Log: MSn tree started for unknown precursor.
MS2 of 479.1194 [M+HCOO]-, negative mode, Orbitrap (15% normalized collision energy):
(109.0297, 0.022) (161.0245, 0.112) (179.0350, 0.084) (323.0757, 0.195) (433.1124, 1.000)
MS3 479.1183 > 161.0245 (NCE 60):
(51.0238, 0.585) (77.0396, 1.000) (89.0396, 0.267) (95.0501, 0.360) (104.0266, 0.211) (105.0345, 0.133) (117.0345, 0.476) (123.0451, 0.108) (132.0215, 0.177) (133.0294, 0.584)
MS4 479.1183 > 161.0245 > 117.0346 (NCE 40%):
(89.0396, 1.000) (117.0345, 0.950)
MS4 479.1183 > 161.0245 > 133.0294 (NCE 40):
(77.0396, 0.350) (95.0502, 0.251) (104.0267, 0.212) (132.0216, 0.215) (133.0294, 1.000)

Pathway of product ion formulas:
C22H23O12- -(C13H18O9)-> C9H5O3- -(CO2)-> C8H5O-
C22H23O12- -(C13H18O9)-> C9H5O3- -(CO)-> C8H5O2-
Question: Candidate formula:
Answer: C21H22O10
Question: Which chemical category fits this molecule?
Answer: Lipids and lipid-like molecules > Saccharolipids
Question: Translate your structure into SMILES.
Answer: O=C1C=CC(O)(C=CC(=O)OCC2OC(Oc3ccc(O)cc3)C(O)C(O)C2O)C=C1
Question: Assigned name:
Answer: Robustaside D
Question: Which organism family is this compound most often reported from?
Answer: Proteaceae
